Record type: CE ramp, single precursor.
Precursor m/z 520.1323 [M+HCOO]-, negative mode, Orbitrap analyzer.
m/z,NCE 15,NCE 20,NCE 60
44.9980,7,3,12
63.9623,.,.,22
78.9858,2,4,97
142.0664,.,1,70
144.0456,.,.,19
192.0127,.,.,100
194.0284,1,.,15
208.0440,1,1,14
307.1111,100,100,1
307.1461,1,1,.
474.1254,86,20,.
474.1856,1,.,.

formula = C23H26ClN3O4S
smiles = CCN(CC)C(=O)Cn1cc(S(=O)(=O)CC(=O)NCc2ccccc2Cl)c2ccccc21
